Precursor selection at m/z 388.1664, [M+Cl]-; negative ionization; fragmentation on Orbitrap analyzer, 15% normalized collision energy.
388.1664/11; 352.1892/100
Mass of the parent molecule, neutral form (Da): 353.1964
Possible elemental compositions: C18H23N7O (+1.7 ppm), C10H24F5N7O (+2.1 ppm), C23H25F2N (+4.2 ppm), C12H25F2N7O3 (-4.8 ppm); 19 CHNOPSFCl formulas within 5 ppm
MolecularFormula: C18H23N7O
Ring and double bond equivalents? 11
Can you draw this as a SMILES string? CCc1c(C(=O)Nc2cccc(-c3nnnn3C)c2)cnn1C(C)(C)C
